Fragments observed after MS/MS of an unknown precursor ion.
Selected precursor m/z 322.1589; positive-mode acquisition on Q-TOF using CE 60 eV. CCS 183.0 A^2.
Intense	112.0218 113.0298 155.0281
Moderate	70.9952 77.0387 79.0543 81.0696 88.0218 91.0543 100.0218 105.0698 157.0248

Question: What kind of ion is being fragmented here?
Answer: [M+H]+
Question: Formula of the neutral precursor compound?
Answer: C16H23N3O2S
Question: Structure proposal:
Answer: Cc1ncc(CNC(=O)NC2C3CCOC3C23CCCC3)s1
